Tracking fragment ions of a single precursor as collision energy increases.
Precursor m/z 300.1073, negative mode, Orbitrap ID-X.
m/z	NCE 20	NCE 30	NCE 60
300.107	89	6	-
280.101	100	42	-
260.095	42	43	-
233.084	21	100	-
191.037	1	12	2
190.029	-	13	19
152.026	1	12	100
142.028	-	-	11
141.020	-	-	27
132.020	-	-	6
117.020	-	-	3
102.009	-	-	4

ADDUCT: [M-H]-
FRAGMENTS: 280.101 C12H12F2N5O-; 260.095 C12H11FN5O-
FORMULA: C12H14F3N5O
SMILES: Cc1[nH]nc(C(F)(F)F)c1C(=O)Nc1cnn(C(C)C)c1
